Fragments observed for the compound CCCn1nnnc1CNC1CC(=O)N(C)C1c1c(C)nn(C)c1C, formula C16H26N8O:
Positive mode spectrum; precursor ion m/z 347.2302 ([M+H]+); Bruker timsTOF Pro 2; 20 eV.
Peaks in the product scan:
237.1464 (100.0%)  125.0717 (25.8%)  316.1888 (10.7%)  204.1139 (5.3%)  178.0983 (4.8%)
123.0924 (2.6%)  235.1559 (2.2%)
CCS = 178.8
